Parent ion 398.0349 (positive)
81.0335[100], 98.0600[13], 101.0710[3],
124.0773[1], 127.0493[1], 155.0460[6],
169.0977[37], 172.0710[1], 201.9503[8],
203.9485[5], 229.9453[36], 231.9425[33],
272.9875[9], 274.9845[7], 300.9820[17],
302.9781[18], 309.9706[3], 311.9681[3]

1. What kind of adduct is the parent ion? [M+H]+
2. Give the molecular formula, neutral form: C15H16BrN3O5
3. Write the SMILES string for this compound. CC(NC(=O)CNC(=O)c1ccc(Br)o1)C(=O)NCc1ccco1
4. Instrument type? Bruker timsTOF Pro 2
5. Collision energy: 20 eV
6. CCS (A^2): 190.5
